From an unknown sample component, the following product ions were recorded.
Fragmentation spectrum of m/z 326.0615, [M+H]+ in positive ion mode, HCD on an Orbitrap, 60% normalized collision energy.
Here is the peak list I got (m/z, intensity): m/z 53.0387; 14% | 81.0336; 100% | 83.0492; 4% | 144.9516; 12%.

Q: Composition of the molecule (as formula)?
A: C15H16ClNO3S
Q: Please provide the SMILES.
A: O=C(c1ccc(Cl)s1)N(Cc1ccco1)C1CCOCC1
